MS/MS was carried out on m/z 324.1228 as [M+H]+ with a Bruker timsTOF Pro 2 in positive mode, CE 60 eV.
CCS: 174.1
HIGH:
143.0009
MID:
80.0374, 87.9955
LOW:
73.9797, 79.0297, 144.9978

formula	C14H18ClN5O2
smiles	Cn1cc(OC2CCCC2NC(=O)c2nn(C)cc2Cl)cn1
